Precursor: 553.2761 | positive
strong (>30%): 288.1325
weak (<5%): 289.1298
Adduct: [2M+Na]+
Neutral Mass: 265.1426
Formula: C13H19N3O3
Instrument: Bruker timsTOF Pro 2
Collision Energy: stepped 20/40/60 eV
Ccs: 239.7
